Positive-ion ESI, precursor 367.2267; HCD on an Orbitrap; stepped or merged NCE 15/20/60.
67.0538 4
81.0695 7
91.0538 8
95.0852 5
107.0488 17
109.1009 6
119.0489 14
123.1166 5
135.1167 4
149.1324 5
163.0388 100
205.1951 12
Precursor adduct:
[M+H]+
Formula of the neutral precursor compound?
C24H30O3
Ontology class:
Lipids and lipid-like molecules > Prenol lipids
Biosynthetic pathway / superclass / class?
Shikimates and Phenylpropanoids > Coumarins
Structural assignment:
c12ccc(OCC=C(C)CCC=C(C)CCC=C(C)C)cc1oc(=O)cc2
Identify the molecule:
Umbelliprenin
Taxonomic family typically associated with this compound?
Apiaceae
